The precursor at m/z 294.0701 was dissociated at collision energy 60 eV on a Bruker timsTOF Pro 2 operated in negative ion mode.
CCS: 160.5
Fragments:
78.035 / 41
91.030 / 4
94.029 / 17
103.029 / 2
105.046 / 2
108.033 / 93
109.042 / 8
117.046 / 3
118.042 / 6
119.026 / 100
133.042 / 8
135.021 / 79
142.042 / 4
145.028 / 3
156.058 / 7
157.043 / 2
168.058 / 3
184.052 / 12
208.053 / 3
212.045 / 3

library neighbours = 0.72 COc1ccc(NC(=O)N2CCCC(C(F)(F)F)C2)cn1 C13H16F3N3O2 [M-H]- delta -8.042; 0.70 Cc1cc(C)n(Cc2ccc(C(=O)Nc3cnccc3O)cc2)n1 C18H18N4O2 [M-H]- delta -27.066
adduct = [M-H]-
neutral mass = 295.0768
formula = C13H11F2N3O3
smiles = O=C(Nc1cccnc1OCC(F)F)c1ncccc1O
name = N-[2-(2,2-difluoroethoxy)pyridin-3-yl]-3-hydroxypyridine-2-carboxamide
